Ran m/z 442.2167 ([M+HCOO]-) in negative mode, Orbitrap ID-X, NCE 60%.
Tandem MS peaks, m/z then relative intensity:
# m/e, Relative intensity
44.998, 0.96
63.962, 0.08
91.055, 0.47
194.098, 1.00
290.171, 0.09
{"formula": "C23H31N3OS", "groups": "alcohol; tertiary amine; benzene ring", "smiles": "OC(c1ccccc1)C(NC(=S)NC1CCCCC1N(C)C)c1ccccc1"}
